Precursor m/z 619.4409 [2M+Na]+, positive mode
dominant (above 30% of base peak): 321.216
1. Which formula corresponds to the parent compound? C16H30N2O3
2. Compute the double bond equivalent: 3
3. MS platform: Bruker timsTOF Pro 2
4. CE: 40 eV
5. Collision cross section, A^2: 248.8
